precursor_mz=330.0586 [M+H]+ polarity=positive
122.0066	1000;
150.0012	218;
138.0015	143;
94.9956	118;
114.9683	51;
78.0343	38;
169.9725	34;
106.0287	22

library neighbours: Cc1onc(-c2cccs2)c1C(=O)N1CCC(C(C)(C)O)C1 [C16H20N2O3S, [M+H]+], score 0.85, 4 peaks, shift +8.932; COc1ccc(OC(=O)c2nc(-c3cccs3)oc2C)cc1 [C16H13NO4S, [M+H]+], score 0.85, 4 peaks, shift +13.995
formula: C12H15N3O4S2
precursor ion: C12H16N3O4S2+
name: N-ethyl-2-(2-oxo-2,3-dihydro-1,3-benzothiazole-6-sulfonamido)propanamide
smiles: O=S(=O)(NC(C)C(=O)NCC)c1ccc2[nH]c(=O)sc2c1
instrument: Bruker timsTOF Pro 2
collision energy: 60 eV
ccs: 177.8
